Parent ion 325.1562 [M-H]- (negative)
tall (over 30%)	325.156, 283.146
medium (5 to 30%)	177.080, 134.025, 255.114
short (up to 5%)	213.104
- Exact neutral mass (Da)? 326.1630
- Possible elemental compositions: C19H22N2O3 (+1.3 ppm), C17H27O4P (-3.7 ppm), C12H27N2O6P (+8.6 ppm); 39 CHNOPSFCl formulas within 10 ppm
- what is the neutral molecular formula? C19H22N2O3
- Record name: N-{3-[(3-acetamidophenyl)methoxy]phenyl}-2-methylpropanamide
- SMILES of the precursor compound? CC(=O)Nc1cccc(COc2cccc(NC(=O)C(C)C)c2)c1
- Instrument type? Bruker timsTOF Pro 2
- CE: 20 eV
- Collision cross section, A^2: 177.3
